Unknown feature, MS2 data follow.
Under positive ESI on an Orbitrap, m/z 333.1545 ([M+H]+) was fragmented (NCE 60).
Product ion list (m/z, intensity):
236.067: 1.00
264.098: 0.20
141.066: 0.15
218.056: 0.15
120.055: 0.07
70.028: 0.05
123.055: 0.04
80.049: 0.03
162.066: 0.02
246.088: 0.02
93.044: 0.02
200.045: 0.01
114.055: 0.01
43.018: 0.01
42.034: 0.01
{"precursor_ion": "C16H21N4O4+", "formula": "C16H20N4O4", "groups": "ester; amide; morpholine; pyrazole; pyrimidine", "smiles": "CCOC(=O)c1c(C)nc2cc(C(=O)N3CCOCC3)nn2c1C"}
